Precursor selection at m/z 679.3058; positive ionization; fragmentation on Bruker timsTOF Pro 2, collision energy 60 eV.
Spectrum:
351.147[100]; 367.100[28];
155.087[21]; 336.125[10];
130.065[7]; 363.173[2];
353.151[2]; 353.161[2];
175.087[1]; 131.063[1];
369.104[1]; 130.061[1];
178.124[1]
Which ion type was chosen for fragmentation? [2M+Na]+
Assigned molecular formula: C22H20N2O
Determine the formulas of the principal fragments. 351.147 C22H20N2NaO+, 155.087 C12H11+, 130.065 C9H8N+
Identify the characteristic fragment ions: 130.065 = indolylmethyl (quinolinium)
Assigned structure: CC(NC(=O)Cc1c[nH]c2ccccc12)c1ccc2ccccc2c1
Which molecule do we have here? 2-(1H-indol-3-yl)-N-[1-(naphthalen-2-yl)ethyl]acetamide
